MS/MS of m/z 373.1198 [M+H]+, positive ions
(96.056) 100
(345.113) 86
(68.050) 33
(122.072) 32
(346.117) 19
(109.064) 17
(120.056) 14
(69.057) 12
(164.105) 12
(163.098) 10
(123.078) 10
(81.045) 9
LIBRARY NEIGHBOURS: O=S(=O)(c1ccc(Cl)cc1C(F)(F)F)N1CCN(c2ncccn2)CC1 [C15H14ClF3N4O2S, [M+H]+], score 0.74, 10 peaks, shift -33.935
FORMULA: C15H16N8O2S
GROUPS: sulfonamide; benzene ring; piperazine
SMILES: O=S(=O)(c1cccc(-n2cnnn2)c1)N1CCN(c2cnccn2)CC1
INSTRUMENT: Bruker timsTOF Pro 2
COLLISION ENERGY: stepped 20/40/60 eV
CCS: 179.3
